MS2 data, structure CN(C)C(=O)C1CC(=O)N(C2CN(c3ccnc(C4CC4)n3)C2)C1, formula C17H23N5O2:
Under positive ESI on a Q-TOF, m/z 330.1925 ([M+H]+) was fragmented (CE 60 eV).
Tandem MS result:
High [over 30%]: 80.0496	119.0609	148.0876. Mid [5 to 30%]: 72.0442	78.0343	81.0447	92.0501	94.0649	107.0609	122.0604	133.0632	140.0712	158.0715	174.1031.
CCS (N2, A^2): 182.9
